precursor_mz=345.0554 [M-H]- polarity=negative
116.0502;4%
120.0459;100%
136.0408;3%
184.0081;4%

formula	C16H14N2O5S
smiles	NC(=O)c1cccc(S(=O)(=O)N2c3ccccc3CC2C(=O)O)c1
name	1-(3-carbamoylbenzenesulfonyl)-2,3-dihydro-1H-indole-2-carboxylic acid
instrument	Bruker timsTOF Pro 2
collision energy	60 eV
ccs	172.9
